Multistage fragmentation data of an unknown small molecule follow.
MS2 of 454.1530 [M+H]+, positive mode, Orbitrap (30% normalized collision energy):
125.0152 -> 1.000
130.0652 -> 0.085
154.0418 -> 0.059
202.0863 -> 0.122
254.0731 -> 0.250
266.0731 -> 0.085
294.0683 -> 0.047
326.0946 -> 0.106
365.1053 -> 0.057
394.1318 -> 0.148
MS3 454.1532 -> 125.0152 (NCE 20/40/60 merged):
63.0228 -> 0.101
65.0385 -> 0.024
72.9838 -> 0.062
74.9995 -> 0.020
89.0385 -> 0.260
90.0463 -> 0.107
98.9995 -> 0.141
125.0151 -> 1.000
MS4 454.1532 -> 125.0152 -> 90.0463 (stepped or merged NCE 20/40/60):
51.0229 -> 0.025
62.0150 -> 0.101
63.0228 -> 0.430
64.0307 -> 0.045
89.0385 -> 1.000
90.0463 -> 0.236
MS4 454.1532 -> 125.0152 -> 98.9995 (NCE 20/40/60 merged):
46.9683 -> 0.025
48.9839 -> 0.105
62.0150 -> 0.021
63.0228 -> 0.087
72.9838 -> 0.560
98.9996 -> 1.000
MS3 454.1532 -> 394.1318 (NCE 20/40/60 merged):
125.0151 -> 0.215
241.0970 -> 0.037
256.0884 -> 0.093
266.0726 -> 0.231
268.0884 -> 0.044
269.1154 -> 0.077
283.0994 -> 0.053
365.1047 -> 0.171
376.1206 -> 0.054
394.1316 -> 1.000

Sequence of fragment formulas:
C24H25ClN3O4+ -(C17H19N3O4)-> C7H6Cl+ -(Cl)-> C7H6+
C24H25ClN3O4+ -(C17H19N3O4)-> C7H6Cl+ -(C2H2)-> C5H4Cl+
C24H25ClN3O4+ -(C2H4O2)-> C22H21ClN3O2+
Q: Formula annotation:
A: C24H24ClN3O4
Q: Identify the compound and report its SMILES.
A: COC(=O)C(Cc1c[nH]c2ccccc12)NC(=O)C1CC(=O)N(Cc2ccc(Cl)cc2)C1
